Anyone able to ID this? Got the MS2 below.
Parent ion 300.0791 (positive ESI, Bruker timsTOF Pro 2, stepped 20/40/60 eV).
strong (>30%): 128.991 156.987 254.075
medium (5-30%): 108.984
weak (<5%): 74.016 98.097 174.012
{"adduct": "[M+H]+", "formula": "C14H15ClFNO3", "smiles": "O=C(NC1(C(=O)O)CCCCC1)c1cccc(F)c1Cl", "name": "1-(2-chloro-3-fluorobenzamido)cyclohexane-1-carboxylic acid"}
